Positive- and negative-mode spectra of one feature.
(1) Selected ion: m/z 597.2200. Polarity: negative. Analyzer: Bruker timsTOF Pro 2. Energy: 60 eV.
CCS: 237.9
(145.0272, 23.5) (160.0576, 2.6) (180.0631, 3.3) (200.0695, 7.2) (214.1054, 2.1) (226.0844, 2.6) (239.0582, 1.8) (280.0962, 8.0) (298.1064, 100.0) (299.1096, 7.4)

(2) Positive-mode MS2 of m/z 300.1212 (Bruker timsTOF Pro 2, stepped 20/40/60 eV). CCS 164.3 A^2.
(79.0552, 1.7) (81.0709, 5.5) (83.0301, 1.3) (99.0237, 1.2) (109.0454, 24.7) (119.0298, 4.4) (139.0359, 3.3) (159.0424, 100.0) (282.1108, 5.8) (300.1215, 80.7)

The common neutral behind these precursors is 299.1136 from 597.2200 as [2M-H]-, 299.1139 from 300.1212 as [M+H]+.
Deduce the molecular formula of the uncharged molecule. C15H16F3NO2
Peak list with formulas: from the [M+H]+ precursor, 282.1108 C15H15F3NO+; 159.0424 C8H6F3+; 139.0359 C8H5F2+; 81.0709 C6H9+
2D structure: C1CC2C(C(=O)O)CC1N2Cc1cccc(C(F)(F)F)c1
Which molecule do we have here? 7-{[3-(trifluoromethyl)phenyl]methyl}-7-azabicyclo[2.2.1]heptane-2-carboxylic acid
